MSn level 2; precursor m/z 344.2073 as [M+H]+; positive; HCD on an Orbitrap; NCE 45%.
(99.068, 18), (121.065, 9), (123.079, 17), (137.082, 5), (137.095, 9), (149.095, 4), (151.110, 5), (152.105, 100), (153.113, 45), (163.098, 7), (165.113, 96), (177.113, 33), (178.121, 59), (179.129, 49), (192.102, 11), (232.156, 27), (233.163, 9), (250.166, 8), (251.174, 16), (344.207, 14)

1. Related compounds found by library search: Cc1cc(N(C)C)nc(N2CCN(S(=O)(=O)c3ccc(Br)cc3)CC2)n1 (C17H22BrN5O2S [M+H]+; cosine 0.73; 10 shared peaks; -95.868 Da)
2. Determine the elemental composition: C18H25N5O2
3. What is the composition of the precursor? C18H26N5O2+
4. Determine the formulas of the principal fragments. 179.129 C9H15N4+, 178.121 C9H14N4+, 165.113 C8H13N4+, 153.113 C7H13N4+, 152.105 C7H12N4+
5. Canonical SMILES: Cc1nc(NCCNC(=O)C(C)Oc2ccccc2)cc(N(C)C)n1
